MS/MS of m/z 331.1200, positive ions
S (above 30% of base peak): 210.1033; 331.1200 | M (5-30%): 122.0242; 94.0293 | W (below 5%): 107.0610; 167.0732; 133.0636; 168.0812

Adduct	[M+H]+
Neutral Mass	330.1117
Candidate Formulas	C19H14N4O2 (+3.2 ppm), C11H24ClFN4S2 (+3.7 ppm), C16H18ClF3N2 (+5.0 ppm), C16H15F5N2 (-8.5 ppm), C11H21F3N4S2 (-9.8 ppm); 65 CHNOPSFCl formulas within 10 ppm
Formula	C19H14N4O2
Fragments	210.1033 C13H12N3+, 122.0242 C6H4NO2+, 94.0293 C5H4NO+
Smiles	O=C(Nc1nc2ccccc2n1-c1ccccc1)c1ccc(O)nc1
Instrument	Bruker timsTOF Pro 2
Collision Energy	stepped 20/40/60 eV
Ccs	178.8
